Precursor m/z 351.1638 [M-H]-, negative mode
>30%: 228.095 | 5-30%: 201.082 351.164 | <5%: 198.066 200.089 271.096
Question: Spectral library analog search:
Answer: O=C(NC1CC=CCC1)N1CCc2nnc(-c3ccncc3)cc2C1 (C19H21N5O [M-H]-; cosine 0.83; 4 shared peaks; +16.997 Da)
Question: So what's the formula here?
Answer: C20H21FN4O
Question: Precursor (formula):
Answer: C20H20FN4O-
Question: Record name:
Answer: N-(cyclohex-3-en-1-yl)-3-(3-fluorophenyl)-5H,6H,7H,8H-pyrido[4,3-c]pyridazine-6-carboxamide
Question: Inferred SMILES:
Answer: c1(-c2cc3c(nn2)CCN(C(=O)NC2CC=CCC2)C3)cccc(F)c1
Question: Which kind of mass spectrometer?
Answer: Bruker timsTOF Pro 2
Question: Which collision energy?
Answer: 20 eV
Question: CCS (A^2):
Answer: 193.4
